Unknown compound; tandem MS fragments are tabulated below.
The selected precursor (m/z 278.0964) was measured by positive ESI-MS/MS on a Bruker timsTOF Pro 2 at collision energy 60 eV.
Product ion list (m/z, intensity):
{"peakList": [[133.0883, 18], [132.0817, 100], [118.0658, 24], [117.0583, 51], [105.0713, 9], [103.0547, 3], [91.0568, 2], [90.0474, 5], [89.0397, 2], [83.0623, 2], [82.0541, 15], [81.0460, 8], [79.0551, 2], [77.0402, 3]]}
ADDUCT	[M+H]+
FORMULA	C13H15N3O2S
SMILES	Cc1cccc2c1CCN2S(=O)(=O)c1cnn(C)c1
